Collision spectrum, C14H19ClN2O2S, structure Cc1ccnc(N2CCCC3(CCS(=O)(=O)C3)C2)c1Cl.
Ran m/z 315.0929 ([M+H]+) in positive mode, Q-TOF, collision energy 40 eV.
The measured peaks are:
79.054 26 C6H7+
107.086 15 C8H11+
142.030 16
143.037 25 C6H8ClN2+
155.038 84 C7H8ClN2+
167.038 18 C8H8ClN2+
193.053 21 C10H10ClN2+
194.064 16
195.061 17
207.069 48 C11H12ClN2+
215.155 36 C14H19N2+
221.084 26 C12H14ClN2+
222.091 18 C12H15ClN2+
315.093 100 C14H20ClN2O2S+
